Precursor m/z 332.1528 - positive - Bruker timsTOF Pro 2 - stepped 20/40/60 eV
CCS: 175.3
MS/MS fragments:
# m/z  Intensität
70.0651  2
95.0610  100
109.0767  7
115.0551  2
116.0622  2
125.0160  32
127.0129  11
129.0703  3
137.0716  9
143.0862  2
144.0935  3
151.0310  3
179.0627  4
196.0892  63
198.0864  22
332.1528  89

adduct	[M+H]+
formula	C18H22ClN3O
smiles	Cn1cc(CCC(=O)N2CCCC2Cc2ccccc2Cl)cn1
name	1-{2-[(2-chlorophenyl)methyl]pyrrolidin-1-yl}-3-(1-methyl-1H-pyrazol-4-yl)propan-1-one
